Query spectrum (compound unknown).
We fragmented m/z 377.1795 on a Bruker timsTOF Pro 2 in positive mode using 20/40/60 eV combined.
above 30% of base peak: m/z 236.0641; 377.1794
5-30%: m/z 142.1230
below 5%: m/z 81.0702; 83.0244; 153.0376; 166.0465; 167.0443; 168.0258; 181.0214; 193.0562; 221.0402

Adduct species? [M+H]+
Precursor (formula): C19H23F2N4O2+
Write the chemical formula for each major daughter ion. 236.0641 C11H8F2N3O+, 142.1230 C8H16NO+, 83.0244 C3H3N2O+
Peak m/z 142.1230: C8H16NO+
Suggest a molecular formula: C19H22F2N4O2
Proposed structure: Cn1nc(-c2ccc(F)cc2F)cc1NC(=O)N1CCOCC2(CCC2)C1
